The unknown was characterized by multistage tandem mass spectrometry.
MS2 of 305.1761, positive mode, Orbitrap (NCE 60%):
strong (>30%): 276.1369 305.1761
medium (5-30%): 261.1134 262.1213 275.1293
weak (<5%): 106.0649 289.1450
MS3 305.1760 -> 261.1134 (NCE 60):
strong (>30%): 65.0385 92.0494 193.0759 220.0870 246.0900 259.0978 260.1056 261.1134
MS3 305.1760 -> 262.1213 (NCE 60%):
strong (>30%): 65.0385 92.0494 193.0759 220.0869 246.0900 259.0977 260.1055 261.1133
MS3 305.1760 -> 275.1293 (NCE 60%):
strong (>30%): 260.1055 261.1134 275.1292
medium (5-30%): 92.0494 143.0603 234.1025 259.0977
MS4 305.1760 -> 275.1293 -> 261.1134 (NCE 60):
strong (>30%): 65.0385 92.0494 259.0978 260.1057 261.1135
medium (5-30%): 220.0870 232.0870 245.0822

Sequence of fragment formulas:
C19H21N4+ -(C3H8)-> C16H13N4+
C19H21N4+ -(C3H7)-> C16H14N4+
C19H21N4+ -(C2H6)-> C17H15N4+ -(CH2)-> C16H13N4+
- Adduct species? [M+H]+
- Top-ranked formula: C19H20N4
- Predicted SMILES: CCCc1nc2c(C)cc(-c3nc4ccccc4n3C)cc2[nH]1
